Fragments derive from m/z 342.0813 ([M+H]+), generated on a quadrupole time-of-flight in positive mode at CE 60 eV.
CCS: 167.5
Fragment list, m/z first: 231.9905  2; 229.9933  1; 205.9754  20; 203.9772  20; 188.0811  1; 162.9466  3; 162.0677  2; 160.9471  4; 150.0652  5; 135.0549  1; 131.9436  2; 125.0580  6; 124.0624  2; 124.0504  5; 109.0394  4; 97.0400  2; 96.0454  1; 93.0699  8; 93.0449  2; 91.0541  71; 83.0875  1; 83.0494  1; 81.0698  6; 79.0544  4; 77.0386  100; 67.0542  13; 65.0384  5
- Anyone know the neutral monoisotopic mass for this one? 341.0739
- Which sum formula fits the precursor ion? C14H21BrN3O2+
- Determine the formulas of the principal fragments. 203.9772 C5H7BrN3O+, 150.0652 C7H8N3O+, 93.0699 C7H9+, 91.0541 C7H7+, 81.0698 C6H9+, 77.0386 C6H5+, 67.0542 C5H7+, 65.0384 C5H5+
- Write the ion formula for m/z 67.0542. C5H7+
- m/z 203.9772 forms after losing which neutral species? C9H14O
- Formula: C14H20BrN3O2
- RDBE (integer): 6
- What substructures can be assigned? aniline nitrogen; aryl bromide
- Identify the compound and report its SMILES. CCOC1CC(Nc2cnn(C)c(=O)c2Br)C12CCC2
